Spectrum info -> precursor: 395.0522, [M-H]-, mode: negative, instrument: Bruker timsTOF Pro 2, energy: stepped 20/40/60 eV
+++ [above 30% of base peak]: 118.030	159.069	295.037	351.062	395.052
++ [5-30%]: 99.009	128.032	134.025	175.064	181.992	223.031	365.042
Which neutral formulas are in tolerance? C17H14F2N2O5S (+0.8 ppm), C18H17ClO8 (-4.3 ppm), C21H14F2N2S2 (+7.1 ppm), C10H15Cl2FN10S (+8.0 ppm), C20H8F4N4O (-10.0 ppm); 233 CHNOPSFCl formulas within 10 ppm. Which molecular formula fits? C17H14F2N2O5S. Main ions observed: 365.042 C16H11F2N2O4S-, 351.062 C16H13F2N2O3S-, 181.992 C7H4NO3S-, 175.064 C10H9NO2-, 159.069 C10H9NO-, 128.032 C6H4F2N-, 118.030 C7H4NO-, 99.009 C4H3O3-. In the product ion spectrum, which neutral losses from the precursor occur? CH2O (formaldehyde) to 365.042, CO2 (carbon dioxide) to 351.062. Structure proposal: S(=O)(=O)(Nc1c(F)cccc1F)c1ccc(N2CC(C(=O)O)CC2=O)cc1. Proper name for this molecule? 1-{4-[(2,6-difluorophenyl)sulfamoyl]phenyl}-5-oxopyrrolidine-3-carboxylic acid.
